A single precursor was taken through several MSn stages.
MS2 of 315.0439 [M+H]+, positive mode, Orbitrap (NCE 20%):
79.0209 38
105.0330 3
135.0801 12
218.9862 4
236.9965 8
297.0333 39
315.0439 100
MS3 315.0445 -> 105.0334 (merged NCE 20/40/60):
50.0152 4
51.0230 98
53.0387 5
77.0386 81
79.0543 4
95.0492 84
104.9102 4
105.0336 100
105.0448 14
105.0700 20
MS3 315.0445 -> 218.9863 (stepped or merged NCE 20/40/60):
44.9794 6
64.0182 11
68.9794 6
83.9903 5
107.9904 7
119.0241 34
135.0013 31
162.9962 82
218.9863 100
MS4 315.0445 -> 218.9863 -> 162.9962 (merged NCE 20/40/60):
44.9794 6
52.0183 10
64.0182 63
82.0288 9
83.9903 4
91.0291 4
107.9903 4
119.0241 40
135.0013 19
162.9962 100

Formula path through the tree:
C15H11N2O4S+ -(C8H6N2O3S)-> C7H5O+
C15H11N2O4S+ -(C6H8O)-> C9H3N2O3S+ -(C2O2)-> C7H3N2OS+
{"formula": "C15H10N2O4S", "smiles": "Nc1c(C(=O)c2ccccc2)sc2[nH]c(=O)c(C(=O)O)cc12"}
